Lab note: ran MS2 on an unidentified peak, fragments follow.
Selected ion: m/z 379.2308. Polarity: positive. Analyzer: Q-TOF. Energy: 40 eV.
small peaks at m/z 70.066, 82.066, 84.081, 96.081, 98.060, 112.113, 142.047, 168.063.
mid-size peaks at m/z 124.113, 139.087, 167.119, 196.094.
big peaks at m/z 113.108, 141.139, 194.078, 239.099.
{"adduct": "[M+H]+", "neutral_mass": "378.2231", "precursor_ion": "C20H29F2N4O+", "fragments": "239.099 C12H13F2N2O+, 194.078 C11H10F2N+, 141.139 C8H17N2+", "formula": "C20H28F2N4O", "rdbe": "8", "groups": "tertiary amine, aniline nitrogen, urea, benzene ring, pyrrolidine, aryl fluoride", "smiles": "O=C(NCC1CCN(c2ccc(F)c(F)c2)C1)N1CCC(N2CCCC2)C1"}
